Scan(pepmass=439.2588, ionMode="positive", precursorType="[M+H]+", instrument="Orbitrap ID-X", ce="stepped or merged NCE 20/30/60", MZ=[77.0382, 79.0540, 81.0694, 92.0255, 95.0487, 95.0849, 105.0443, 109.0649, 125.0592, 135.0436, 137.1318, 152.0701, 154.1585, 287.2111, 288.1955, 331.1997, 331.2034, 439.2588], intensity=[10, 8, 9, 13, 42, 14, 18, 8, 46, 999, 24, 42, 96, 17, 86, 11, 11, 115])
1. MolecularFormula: C26H34N2O4
2. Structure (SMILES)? COc1ccc(C(=O)NCC2(C)CC(NC(=O)c3ccc(OC)cc3)CC(C)(C)C2)cc1
